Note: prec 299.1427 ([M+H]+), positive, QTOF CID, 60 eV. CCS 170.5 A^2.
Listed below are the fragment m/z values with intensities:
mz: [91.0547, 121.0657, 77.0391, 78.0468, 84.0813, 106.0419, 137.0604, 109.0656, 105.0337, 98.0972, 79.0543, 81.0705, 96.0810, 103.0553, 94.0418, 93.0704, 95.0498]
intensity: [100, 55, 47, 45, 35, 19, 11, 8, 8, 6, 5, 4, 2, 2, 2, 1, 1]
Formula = C14H22N2O3S
Groups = methoxy, secondary amine, sulfonamide, benzene ring, piperidine
Smiles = COc1ccc(S(=O)(=O)NCC2CCCCN2)c(C)c1
